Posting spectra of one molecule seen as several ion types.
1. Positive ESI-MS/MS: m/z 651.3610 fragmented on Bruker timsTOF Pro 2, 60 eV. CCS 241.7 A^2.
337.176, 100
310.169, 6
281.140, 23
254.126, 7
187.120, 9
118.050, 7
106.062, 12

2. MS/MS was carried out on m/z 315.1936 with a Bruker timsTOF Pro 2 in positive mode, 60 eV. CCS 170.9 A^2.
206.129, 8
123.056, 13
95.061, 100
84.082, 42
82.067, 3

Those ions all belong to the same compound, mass 314.1859 from 651.3610 as [2M+Na]+; 314.1863 from 315.1936 as [M+H]+.
Write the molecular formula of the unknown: C16H22N6O. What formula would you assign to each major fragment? from the [2M+Na]+ precursor, 337.176 C16H22N6NaO+; 118.050 C5H7N2Na+; 106.062 C5H9NNa+. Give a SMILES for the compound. Cn1ccc(CC(=O)N2CCCC2Cn2cc(C3CC3)nn2)n1.
